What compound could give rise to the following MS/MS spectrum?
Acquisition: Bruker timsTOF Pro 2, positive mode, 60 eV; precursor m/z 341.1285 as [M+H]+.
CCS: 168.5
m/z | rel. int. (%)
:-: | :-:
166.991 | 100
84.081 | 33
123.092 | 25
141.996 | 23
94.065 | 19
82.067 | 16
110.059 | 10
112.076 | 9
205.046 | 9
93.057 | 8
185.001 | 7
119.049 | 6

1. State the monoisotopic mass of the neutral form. 340.1205
2. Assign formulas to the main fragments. 166.991 C6H3N2O2S+; 141.996 C5H4NO2S+; 123.092 C7H11N2+; 112.076 C6H10NO+; 110.059 C6H8NO+; 94.065 C6H8N+; 84.081 C5H10N+; 82.067 C5H8N+
3. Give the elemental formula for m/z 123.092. C7H11N2+
4. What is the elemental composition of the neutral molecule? C14H20N4O4S
5. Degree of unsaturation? 7
6. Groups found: carboxylic acid, amide, urea, piperidine, thiazole
7. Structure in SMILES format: CN(C)C(=O)N1CCC(C(=O)NCc2nc(C(=O)O)cs2)CC1
